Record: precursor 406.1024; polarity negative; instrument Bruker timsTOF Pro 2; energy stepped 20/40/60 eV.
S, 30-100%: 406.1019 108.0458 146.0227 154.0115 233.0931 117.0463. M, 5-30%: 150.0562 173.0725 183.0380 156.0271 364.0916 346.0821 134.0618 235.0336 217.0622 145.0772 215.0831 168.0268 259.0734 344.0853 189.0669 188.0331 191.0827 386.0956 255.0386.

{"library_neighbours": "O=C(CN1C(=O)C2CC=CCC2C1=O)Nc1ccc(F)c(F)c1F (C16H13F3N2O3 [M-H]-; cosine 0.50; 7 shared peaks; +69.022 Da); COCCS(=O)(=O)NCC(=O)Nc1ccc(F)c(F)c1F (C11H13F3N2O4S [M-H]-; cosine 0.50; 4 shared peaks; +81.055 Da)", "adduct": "[M-H]-", "formula": "C19H16F3N3O4", "fragments": "233.0931 C12H13N2O3-, 183.0380 C8H5F2N2O-, 173.0725 C10H9N2O-, 156.0271 C7H4F2NO-, 154.0115 C7H2F2NO-, 150.0562 C8H8NO2-, 146.0227 C6H3F3N-, 108.0458 C6H6NO-", "smiles": "c1(F)c(F)ccc(NC(=O)CNC(=O)C2CN(C(C)=O)c3ccccc3O2)c1F"}
